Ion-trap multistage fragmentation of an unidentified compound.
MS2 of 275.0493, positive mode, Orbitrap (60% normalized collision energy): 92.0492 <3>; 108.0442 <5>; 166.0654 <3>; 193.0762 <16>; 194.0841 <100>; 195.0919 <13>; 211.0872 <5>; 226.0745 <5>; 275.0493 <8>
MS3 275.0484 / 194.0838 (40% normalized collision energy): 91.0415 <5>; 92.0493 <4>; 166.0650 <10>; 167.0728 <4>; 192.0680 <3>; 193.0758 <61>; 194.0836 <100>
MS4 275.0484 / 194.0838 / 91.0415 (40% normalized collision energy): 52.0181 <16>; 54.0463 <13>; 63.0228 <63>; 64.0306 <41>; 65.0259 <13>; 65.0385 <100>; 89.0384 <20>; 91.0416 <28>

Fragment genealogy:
C13H11N2O3S+, minus HO3S gives C13H10N2+
Ion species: [M+H]+. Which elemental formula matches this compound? C13H10N2O3S. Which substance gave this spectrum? Ensulizole. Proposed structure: O=S(=O)(O)c1ccc2nc(-c3ccccc3)[nH]c2c1.
